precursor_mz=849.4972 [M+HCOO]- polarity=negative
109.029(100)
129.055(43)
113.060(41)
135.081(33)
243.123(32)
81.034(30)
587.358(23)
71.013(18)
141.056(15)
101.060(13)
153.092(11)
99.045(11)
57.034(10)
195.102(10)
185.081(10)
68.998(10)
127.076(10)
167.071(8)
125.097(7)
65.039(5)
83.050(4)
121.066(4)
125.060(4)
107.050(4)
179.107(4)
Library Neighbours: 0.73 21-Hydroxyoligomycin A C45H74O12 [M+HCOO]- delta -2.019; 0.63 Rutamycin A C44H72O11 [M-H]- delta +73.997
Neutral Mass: 804.5024
Formula: C45H72O12
Fragments: 587.358 C34H51O8-, 141.056 C7H9O3-, 135.081 C9H11O-, 129.055 C6H9O3-, 113.060 C6H9O2-, 109.029 C6H5O2-, 81.034 C5H5O-, 71.013 C3H3O2-
Rdbe: 10
Class: Macrolides and analogues
Np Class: Polyketides / Macrolides / Oligomycins
Smiles: CCC1C=CC=CCC(C)C(O)C(C)(O)C(=O)C(C)C(O)C(C)C(=O)C(C)C(O)C(C)C=CC(=O)OC2C(C)C(CC1)OC1(OC(CC(C)O)C(C)CC1=O)C2C
Name: Oligomycin B
Main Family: Streptomycetaceae
Instrument: Orbitrap ID-X
Collision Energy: NCE 15/20/60 merged
